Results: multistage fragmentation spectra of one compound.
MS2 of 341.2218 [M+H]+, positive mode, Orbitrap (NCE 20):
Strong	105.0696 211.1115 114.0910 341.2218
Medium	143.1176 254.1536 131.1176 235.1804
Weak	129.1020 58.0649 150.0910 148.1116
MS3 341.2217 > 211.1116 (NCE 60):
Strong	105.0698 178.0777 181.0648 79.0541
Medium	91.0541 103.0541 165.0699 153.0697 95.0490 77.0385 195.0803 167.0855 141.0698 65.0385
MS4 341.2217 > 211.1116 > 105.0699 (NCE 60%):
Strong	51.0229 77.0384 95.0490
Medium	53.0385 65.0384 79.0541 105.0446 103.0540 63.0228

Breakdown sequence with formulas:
C21H29N2O2+ -(C6H14N2O)-> C15H15O+ -(C7H6O)-> C8H9+
FORMULA: C21H28N2O2
SMILES: c1cc(C)ccc1COc1ccccc1CNCCN1CCOCC1
